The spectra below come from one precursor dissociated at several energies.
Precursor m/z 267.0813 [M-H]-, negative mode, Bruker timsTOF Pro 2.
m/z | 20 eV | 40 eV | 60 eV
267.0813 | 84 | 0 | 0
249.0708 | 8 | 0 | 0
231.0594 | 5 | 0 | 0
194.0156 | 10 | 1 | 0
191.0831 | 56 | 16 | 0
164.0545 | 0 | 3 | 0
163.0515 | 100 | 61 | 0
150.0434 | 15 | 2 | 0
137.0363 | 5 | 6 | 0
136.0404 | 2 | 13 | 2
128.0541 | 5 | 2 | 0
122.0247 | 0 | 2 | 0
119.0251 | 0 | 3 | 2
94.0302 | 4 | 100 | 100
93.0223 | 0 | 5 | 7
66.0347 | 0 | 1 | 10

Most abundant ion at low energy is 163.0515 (C8H7N2O2-); at high energy it is 94.0302 (C5H4NO-).
FORMULA: C12H16N2O3S
SMILES: CC1CN(C(=O)c2ncccc2O)CCS(=O)C1
NAME: 4-(3-hydroxypyridine-2-carbonyl)-6-methyl-1lambda4,4-thiazepan-1-one
